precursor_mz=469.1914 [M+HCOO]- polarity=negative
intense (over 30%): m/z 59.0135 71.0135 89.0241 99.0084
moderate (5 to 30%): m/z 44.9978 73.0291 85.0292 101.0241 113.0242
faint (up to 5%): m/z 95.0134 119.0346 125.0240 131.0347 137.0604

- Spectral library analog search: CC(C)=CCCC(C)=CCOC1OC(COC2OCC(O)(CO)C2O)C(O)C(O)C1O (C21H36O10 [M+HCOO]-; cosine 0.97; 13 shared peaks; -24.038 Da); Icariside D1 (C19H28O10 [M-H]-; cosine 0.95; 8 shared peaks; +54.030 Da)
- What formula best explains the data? C18H32O11
- Please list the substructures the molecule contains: alcohol; glycoside
- What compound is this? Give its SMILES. O(CC=C(C)C(C)(C)O)C1OC(COC2OCC(O)(CO)C2O)C(O)C(O)C1O
- Instrument: Orbitrap ID-X
- Which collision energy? NCE 60%
